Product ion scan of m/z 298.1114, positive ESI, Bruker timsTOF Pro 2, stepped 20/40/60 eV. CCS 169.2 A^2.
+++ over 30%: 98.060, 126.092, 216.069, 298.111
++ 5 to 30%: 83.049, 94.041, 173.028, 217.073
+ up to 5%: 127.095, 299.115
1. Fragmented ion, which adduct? [M+H]+
2. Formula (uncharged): C14H19NO4S
3. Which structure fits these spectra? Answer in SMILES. CS(=O)(=O)c1ccc(OCCNC(=O)C2CCC2)cc1
4. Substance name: N-[2-(4-methanesulfonylphenoxy)ethyl]cyclobutanecarboxamide
